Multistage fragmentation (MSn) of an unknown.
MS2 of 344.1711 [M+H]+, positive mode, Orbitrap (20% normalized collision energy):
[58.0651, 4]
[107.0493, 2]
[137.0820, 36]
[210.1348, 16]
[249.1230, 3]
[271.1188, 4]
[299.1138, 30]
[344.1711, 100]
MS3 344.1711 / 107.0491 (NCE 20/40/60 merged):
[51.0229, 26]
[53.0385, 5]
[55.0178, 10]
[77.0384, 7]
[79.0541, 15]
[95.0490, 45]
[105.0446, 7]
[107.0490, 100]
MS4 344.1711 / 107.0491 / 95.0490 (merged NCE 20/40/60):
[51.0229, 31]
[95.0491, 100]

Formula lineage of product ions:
C17H22N5O3+, minus C10H15N5O2 gives C7H7O+, minus C gives C6H7O+
Formula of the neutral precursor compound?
C17H21N5O3
Which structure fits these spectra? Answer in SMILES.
Cc1nnc2n1CC(C(=O)N(C)C)N(C(=O)Cc1cccc(O)c1)C2
